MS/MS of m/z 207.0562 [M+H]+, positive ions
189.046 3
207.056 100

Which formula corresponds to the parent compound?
C10H7FN2O2
Molecular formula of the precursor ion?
C10H8FN2O2+
Proposed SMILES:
O=C(O)c1cc(F)ccc1-n1ccnc1
Which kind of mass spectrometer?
Orbitrap ID-X
Collision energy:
NCE 20%
